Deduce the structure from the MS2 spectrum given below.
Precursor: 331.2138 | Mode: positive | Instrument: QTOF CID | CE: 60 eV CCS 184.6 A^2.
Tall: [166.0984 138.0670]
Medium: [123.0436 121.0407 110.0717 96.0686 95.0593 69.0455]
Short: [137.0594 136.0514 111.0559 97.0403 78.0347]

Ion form [M+H]+; neutral M computed as 331.2138 - 1.0073 = 330.2065.
Elemental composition C18H26N4O2 (+2.9 ppm, RDBE 8), picked from 19 formulas within 10 ppm.
Fragment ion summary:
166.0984 C8H12N3O+, loss of C10H15NO
138.0670 C6H8N3O+, loss of C12H19NO
121.0407 C6H5N2O+, loss of C12H22N2O
96.0686 C5H8N2+, loss of C13H19N2O2
95.0593 C5H7N2+, loss of C13H20N2O2
Pieces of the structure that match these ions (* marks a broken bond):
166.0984 *C(=O)Nc1c(C)nn(CC)c1C
138.0670 *C(=O)Nc1c(C)nn(*)c1C
96.0686 *c1c(C)nn(*)c1C
95.0593 *c1c(C)nn(*)c1C
Identified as N-(1-ethyl-3,5-dimethyl-1H-pyrazol-4-yl)-2-(furan-2-yl)-4-methylpiperidine-1-carboxamide (C18H26N4O2); SMILES: CCn1nc(C)c(NC(=O)N2CCC(C)CC2c2ccco2)c1C
